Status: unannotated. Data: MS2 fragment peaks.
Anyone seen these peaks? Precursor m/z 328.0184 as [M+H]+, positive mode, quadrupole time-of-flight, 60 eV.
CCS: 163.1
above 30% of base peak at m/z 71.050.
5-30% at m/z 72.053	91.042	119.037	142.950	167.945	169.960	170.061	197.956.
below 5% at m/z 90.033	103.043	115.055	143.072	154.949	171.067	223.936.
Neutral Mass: 327.0106
Formula: C13H14BrNO4
Rdbe: 7
Smiles: COC(=O)c1ccc(Br)cc1NC(=O)C1CCCO1
